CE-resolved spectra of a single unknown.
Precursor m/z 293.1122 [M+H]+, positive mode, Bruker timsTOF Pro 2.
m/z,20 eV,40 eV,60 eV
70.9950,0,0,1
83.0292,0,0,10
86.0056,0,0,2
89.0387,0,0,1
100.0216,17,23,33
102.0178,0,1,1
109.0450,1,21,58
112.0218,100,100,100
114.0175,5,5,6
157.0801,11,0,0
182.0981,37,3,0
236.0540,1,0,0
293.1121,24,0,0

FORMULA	C15H17FN2OS
SMILES	CCN(CCc1nccs1)C(=O)Cc1cccc(F)c1
